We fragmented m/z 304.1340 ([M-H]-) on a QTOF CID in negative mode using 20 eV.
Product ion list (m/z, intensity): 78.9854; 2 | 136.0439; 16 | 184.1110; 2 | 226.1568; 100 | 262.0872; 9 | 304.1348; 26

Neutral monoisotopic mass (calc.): 305.1409. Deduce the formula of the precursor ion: C12H22N3O4S-. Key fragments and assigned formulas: 262.0872 C9H16N3O4S-, 226.1568 C11H20N3O2-, 136.0439 C4H10NO2S-. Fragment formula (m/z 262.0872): C9H16N3O4S-. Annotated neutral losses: C3H6 (propene) to 262.0872. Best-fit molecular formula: C12H23N3O4S. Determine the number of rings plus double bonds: 3. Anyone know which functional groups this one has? amide, lactam, sulfonamide. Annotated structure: N(CCCN(C(C)C)S(C)(=O)=O)C(=O)C1CCC(=O)N1.
